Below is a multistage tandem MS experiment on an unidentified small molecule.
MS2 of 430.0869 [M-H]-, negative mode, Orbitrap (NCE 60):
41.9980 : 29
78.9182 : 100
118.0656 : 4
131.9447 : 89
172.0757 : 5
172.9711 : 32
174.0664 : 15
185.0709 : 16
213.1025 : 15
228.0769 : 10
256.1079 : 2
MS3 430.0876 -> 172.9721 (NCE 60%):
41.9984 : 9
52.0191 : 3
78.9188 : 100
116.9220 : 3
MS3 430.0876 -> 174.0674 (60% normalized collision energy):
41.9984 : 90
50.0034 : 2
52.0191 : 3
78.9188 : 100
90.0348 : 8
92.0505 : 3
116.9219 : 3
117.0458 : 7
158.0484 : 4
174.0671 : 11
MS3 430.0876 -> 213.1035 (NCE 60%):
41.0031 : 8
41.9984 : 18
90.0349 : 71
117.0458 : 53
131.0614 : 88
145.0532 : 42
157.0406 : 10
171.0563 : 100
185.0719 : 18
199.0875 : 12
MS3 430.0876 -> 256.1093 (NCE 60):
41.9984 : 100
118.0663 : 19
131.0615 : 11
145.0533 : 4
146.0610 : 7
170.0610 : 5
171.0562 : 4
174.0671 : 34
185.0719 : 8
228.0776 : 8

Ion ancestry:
C19H21BrN5O2- -(C14H15N3O2)-> C5H6BrN2-
C19H21BrN5O2- -(C10H13BrN2O)-> C9H8N3O-
C19H21BrN5O2- -(C6H8BrN3O)-> C13H13N2O-
C19H21BrN5O2- -(C5H7BrN2)-> C14H14N3O2-
- Chemical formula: C19H22BrN5O2
- Resolved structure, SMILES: CC(=NNC(=O)c1c(Br)c(C)nn1C)c1cccc(NC(=O)C2CCC2)c1
- Name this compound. N-(3-{N-[(4-bromo-1,3-dimethyl-1H-pyrazol-5-yl)carbonyl]ethanehydrazonoyl}phenyl)cyclobutanecarboxamide
